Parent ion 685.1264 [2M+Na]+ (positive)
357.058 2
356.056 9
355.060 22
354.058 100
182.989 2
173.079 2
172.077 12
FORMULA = C17H14FNO3S
INSTRUMENT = Bruker timsTOF Pro 2
COLLISION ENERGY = 20/40/60 eV combined
CCS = 244.3
